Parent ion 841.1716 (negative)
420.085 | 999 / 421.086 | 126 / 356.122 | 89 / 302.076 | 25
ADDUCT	[2M-H]-
NEUTRAL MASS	421.0919
FORMULA	C16H18F3N3O5S
RDBE	8
INSTRUMENT	Bruker timsTOF Pro 2
COLLISION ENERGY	40 eV
CCS	277.9
